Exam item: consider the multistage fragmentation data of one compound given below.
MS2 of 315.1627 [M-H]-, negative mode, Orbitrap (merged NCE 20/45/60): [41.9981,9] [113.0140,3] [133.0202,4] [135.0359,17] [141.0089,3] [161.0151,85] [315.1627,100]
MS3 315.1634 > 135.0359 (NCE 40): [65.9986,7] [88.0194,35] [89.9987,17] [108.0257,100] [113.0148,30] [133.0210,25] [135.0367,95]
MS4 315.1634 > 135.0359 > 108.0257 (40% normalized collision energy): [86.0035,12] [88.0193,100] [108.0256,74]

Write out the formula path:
C17H20FN4O- -(C10H16N2O)-> C7H4FN2- -(CHN)-> C6H3FN-
Formula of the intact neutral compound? C17H21FN4O
Structure, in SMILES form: N#Cc1cc(NC(=O)N2CCC(CN3CCCC3)C2)ccc1F
